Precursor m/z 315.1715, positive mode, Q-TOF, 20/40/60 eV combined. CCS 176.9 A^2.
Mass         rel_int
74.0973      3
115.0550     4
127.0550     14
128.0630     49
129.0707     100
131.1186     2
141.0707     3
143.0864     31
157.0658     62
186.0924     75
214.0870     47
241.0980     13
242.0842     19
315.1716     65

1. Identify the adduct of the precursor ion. [M+H]+
2. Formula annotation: C18H22N2O3
3. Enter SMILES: CC(C)CNC(=O)CN1C(=O)CC2(CCc3ccccc32)C1=O
